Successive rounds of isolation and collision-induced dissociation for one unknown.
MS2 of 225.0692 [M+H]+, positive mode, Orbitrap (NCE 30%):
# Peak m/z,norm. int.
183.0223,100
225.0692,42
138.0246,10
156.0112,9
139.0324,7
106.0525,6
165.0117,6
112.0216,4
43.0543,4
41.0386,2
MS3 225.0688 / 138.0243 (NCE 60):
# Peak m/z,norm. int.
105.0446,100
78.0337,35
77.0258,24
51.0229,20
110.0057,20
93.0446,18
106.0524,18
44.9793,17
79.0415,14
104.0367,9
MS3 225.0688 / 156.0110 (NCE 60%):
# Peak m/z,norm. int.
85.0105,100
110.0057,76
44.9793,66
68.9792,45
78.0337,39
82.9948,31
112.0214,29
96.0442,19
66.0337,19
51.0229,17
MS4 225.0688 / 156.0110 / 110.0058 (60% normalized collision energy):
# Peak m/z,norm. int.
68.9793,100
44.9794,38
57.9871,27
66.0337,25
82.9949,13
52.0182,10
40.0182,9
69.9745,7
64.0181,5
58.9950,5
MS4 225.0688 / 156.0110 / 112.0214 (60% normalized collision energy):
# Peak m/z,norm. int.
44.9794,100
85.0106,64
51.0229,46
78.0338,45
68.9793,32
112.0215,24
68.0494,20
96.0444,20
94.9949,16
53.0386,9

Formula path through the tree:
C10H13N2O2S+, minus C4H7O2 gives C6H6N2S+
1. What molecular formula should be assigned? C10H12N2O2S
2. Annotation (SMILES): c1(C(=O)O)cc2c(C(C)C)nn(C)c2s1
3. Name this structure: 1-methyl-3-(propan-2-yl)-1H-thieno[2,3-c]pyrazole-5-carboxylic acid
